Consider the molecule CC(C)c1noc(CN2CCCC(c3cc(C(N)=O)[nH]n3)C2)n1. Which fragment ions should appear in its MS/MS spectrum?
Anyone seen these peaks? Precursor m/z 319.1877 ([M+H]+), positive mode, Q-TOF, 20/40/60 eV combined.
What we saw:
Ion m/z             relative abundance  annotation
-----------------------------------------------------------
91.0544             4
134.0969            4
135.0927            6                   C8H11N2+
147.0563            7                   C8H7N2O+
190.0985            100                 C10H12N3O+
207.1252            91                  C10H15N4O+
319.1886            12                  C15H23N6O2+
CCS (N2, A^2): 180.3
